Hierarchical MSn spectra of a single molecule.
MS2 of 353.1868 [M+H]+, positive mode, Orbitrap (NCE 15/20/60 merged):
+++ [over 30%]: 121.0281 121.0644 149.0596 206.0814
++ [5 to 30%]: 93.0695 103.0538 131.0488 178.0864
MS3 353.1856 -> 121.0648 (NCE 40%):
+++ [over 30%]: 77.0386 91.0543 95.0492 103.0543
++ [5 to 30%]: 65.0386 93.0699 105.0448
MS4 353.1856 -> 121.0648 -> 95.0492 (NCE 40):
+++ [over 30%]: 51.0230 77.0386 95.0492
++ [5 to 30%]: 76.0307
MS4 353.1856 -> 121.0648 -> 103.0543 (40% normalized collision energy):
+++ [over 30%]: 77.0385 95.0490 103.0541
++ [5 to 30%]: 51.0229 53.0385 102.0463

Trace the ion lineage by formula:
C21H25N2O3+ -(C13H16N2O2)-> C8H9O+ -(C2H2)-> C6H7O+
C21H25N2O3+ -(C13H16N2O2)-> C8H9O+ -(H2O)-> C8H7+
Empirical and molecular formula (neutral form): C21H24N2O3
Molecular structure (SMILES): CCOc1ccccc1C(=O)NCC(=O)NC1CC(c2ccccc2)C1
